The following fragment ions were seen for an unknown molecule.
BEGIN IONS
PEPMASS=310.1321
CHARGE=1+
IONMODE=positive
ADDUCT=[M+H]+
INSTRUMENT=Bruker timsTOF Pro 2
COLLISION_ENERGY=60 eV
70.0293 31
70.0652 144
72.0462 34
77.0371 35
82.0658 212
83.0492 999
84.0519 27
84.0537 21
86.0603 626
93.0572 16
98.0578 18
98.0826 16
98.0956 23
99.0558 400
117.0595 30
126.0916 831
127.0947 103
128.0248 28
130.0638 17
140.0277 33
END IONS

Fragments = 126.0916 C7H12NO+; 99.0558 C4H7N2O+; 86.0603 C4H8NO+; 83.0492 C5H7O+; 82.0658 C5H8N+
Formula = C15H20ClN3O2
Rdbe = 7
Smiles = CC1(C)CC(=O)NCCN1CC(=O)Nc1cccc(Cl)c1
Name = N-(3-chlorophenyl)-2-(7,7-dimethyl-5-oxo-1,4-diazepan-1-yl)acetamide
